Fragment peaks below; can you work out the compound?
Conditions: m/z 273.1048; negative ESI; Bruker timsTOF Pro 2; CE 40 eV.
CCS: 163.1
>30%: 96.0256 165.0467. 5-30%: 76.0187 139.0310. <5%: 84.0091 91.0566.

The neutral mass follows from [M-H]- as 273.1048 + 1.0073 = 274.1121 Da.
Elemental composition C15H15FN2O2 (+1.2 ppm, RDBE 9), picked from 26 formulas within 10 ppm.
Assign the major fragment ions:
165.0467 C8H6FN2O-, loss of C7H8O
139.0310 C6H4FN2O-, loss of C9H10O
96.0256 C5H3FN-, loss of C10H11NO2
76.0187 C5H2N-, loss of C10H12FNO2
Proposed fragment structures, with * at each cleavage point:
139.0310 *NC(=O)c1cncc(F)c1
96.0256 *c1cncc(F)c1
76.0187 *c1cncc(*)c1
The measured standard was 5-fluoro-N-(1-hydroxy-3-phenylpropan-2-yl)pyridine-3-carboxamide (C15H15FN2O2), SMILES O=C(NC(CO)Cc1ccccc1)c1cncc(F)c1.
This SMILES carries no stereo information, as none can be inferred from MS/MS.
